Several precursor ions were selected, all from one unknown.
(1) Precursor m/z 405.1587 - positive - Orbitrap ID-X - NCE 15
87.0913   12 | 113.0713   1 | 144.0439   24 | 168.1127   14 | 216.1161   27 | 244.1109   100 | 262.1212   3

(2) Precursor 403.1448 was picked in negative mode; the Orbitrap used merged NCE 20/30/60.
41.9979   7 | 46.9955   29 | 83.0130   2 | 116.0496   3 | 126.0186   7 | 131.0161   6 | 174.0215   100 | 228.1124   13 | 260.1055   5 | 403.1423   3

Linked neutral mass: 404.1514 from 405.1587 as [M+H]+; 404.1521 from 403.1448 as [M-H]-
Which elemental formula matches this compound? C19H24N4O4S
Fragment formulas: from the [M-H]- precursor, 46.9955 CH3S-, 41.9979 CNO-
Annotation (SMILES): CSCCC(NC(=O)N1CCN(C(=O)c2c[nH]c3ccccc23)CC1)C(=O)O
